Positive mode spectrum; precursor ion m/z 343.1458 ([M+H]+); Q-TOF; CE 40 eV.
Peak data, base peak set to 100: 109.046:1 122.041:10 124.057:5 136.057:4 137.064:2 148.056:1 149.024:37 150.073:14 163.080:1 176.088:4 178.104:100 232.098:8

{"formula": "C19H19FN2O3", "smiles": "O=C(NC1CCCN(c2ccccc2F)C1)c1cccc2c1OCO2"}
